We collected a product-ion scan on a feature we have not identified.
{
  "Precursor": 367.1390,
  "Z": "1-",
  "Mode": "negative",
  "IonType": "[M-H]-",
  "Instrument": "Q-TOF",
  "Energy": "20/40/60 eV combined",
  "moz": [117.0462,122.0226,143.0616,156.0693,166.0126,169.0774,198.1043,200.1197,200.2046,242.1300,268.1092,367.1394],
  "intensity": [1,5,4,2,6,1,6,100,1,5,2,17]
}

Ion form [M-H]-; neutral M computed as 367.1390 + 1.0073 = 368.1463.
formula_candidates=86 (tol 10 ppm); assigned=C17H19F3N4O2; error=+0.7 ppm; rdbe=9
Fragments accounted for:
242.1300 C14H16N3O-, loss of C3H2F3NO
200.1197 C12H14N3-, loss of C5H4F3NO2
166.0126 C5H3F3NO2-, loss of C12H15N3
143.0616 C9H7N2-, loss of C8H11F3N2O2
122.0226 C4H3F3N-, loss of C13H15N3O2
Explained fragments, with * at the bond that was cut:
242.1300 *CC(=O)N1CCC(c2nc3ccccc3[nH]2)CC1
200.1197 *N1CCC(c2nc3ccccc3[nH]2)CC1
166.0126 *C(=O)CC(=O)NCC(F)(F)F
Formula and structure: C17H19F3N4O2; O=C(CC(=O)N1CCC(c2nc3ccccc3[nH]2)CC1)NCC(F)(F)F
